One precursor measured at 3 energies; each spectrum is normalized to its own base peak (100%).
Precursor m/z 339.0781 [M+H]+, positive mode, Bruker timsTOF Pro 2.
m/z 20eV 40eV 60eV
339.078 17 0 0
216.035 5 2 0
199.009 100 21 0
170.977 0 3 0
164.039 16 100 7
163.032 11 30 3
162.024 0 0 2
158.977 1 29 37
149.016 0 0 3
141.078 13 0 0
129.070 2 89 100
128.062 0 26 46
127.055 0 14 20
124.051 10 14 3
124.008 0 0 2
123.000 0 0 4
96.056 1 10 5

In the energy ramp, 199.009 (C10H9Cl2+) starts as the base peak and 129.070 (C10H9+) ends as it.
Formula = C15H16Cl2N4O
Smiles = Cc1n[nH]c(CC(=O)NC(c2c(Cl)cccc2Cl)C2CC2)n1
